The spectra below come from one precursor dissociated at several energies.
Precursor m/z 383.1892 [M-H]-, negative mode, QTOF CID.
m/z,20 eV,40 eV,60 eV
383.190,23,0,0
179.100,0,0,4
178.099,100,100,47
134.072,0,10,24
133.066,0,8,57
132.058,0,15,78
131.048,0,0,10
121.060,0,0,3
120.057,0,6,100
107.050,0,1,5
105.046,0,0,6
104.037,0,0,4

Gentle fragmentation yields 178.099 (C9H12N3O-) as the main ion, while stronger fragmentation makes 120.057 (C6H6N3-) the main ion.
1. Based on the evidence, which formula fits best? C21H25FN4O2
2. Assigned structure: O=C(Nc1ccc(N2CCOCC2)nc1)NC1(c2ccc(F)cc2)CCCC1
